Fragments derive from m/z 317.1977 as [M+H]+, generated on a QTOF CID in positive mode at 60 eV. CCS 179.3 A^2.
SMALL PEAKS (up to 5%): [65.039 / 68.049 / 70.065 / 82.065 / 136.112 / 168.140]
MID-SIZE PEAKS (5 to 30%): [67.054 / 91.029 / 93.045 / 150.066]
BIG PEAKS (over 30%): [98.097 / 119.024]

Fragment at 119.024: C6H3N2O+
Neutral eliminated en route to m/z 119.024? C11H22N2O
Top-ranked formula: C17H24N4O2
Compound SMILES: O(C)C1CCN(C2CCCC2N(C)C(=O)c2ccc(C#N)[nH]2)C1
